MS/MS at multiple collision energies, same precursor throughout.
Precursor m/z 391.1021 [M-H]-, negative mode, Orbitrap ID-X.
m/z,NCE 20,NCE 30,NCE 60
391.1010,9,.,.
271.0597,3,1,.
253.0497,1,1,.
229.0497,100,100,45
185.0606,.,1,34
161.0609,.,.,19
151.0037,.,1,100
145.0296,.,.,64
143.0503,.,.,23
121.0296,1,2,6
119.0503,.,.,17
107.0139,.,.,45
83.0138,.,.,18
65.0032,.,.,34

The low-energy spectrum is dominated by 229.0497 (C13H9O4-), the high-energy spectrum by 151.0037 (C7H3O4-).
{"fragments": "229.0497 C13H9O4-, 185.0606 C12H9O2-, 151.0037 C7H3O4-, 107.0139 C6H3O2-, 83.0138 C4H3O2-, 65.0032 C4HO-", "formula": "C19H20O9", "class": "Carbohydrates and carbohydrate conjugates", "np_class": "Polyketides / Phloroglucinols / Acyl phloroglucinols", "name": "garcimangosone D", "smiles": "O=C(c1ccccc1)c1c(O)cc(O)cc1OC1OC(CO)C(O)C(O)C1O", "reported_from": "Asemeia floribunda, Hypericum thasium, Hypericum sampsonii"}
